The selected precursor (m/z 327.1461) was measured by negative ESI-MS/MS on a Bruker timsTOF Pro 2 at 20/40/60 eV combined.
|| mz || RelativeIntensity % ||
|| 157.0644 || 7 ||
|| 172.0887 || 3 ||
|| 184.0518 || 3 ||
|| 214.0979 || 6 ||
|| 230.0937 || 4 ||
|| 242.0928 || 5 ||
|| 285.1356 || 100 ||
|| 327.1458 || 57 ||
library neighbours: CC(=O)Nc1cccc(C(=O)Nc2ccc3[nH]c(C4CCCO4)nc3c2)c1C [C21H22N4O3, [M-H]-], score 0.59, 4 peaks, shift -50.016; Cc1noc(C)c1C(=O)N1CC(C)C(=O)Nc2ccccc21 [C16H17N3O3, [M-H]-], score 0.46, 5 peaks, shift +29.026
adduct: [M-H]-
formula: C17H20N4O3
fragments: 285.1356 C15H17N4O2-, 242.0928 C13H12N3O2-, 230.0937 C12H12N3O2-, 214.0979 C12H12N3O-, 184.0518 C10H6N3O-
groups: amide, benzene ring, morpholine, pyrazole
smiles: CC(=O)N1CCOC(C(=O)Nc2cn(C)nc2-c2ccccc2)C1
